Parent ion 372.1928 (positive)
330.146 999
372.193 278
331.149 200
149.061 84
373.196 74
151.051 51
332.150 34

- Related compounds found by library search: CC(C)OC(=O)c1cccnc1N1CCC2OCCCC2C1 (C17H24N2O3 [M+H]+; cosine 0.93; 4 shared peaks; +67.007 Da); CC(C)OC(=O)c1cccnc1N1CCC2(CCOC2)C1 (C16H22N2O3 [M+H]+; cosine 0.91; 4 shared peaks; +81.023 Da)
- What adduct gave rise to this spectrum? [M+H]+
- So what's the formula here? C20H25N3O4
- State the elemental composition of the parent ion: C20H26N3O4+
- What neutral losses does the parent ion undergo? C3H6 (propene) to 330.146
- Please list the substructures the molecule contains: urea, benzene ring, pyridine
- Identified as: 1-[(2,3-dihydro-1,4-benzodioxin-6-yl)methyl]-1-methyl-3-{[6-(propan-2-yloxy)pyridin-3-yl]methyl}urea
- Proposed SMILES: CC(C)Oc1ccc(CNC(=O)N(C)Cc2ccc3c(c2)OCCO3)cn1
- Which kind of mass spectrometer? Bruker timsTOF Pro 2
- Which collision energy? 20 eV
- Collision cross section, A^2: 188.5
